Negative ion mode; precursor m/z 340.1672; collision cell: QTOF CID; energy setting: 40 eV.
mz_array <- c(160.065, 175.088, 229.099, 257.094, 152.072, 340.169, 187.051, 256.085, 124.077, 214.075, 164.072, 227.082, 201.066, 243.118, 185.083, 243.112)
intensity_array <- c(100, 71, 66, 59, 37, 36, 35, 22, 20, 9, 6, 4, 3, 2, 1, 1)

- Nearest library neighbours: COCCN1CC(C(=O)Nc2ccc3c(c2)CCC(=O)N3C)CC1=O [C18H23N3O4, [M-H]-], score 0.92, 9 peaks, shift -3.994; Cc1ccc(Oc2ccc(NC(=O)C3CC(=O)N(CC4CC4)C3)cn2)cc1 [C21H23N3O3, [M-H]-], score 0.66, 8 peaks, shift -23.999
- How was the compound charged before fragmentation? [M-H]-
- Monoisotopic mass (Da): 341.1739
- Possible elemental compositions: C19H23N3O3 (+1.6 ppm), C10H28N7O2PS (-5.3 ppm), C14H29F2N3S2 (-7.7 ppm); 42 CHNOPSFCl formulas within 10 ppm
- Molecular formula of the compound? C19H23N3O3
- Any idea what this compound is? 1-(cyclopropylmethyl)-N-(1-methyl-2-oxo-1,2,3,4-tetrahydroquinolin-6-yl)-5-oxopyrrolidine-3-carboxamide
- Putative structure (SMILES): CN1C(=O)CCc2cc(NC(=O)C3CC(=O)N(CC4CC4)C3)ccc21
